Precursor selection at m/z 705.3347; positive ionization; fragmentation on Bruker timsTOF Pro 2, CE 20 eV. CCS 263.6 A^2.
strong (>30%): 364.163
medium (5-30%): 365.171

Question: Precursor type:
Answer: [2M+Na]+
Question: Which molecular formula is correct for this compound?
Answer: C19H23N3O3
Question: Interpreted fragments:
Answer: 364.163 C19H23N3NaO3+
